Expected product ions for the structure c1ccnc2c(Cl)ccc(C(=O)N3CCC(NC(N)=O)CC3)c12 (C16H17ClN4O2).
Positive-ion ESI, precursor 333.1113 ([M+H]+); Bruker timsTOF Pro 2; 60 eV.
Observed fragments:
{192.0217,100(C10H7ClNO+)  165.0204,26  164.0266,63(C9H7ClN+)  163.0190,43  162.0111,22(C9H5ClN+)  128.0500,78(C9H6N+)}
CCS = 173.7
